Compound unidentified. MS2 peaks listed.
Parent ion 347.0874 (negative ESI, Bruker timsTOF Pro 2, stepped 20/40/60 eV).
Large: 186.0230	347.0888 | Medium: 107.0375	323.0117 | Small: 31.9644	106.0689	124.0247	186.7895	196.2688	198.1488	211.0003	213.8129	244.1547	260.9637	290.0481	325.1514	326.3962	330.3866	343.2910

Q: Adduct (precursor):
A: [M-H]-
Q: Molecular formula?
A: C17H17FN2O3S
Q: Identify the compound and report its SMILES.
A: COc1ccccc1S(=O)(=O)NCCc1c[nH]c2ccc(F)cc12
Q: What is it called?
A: N-[2-(5-fluoro-1H-indol-3-yl)ethyl]-2-methoxybenzene-1-sulfonamide
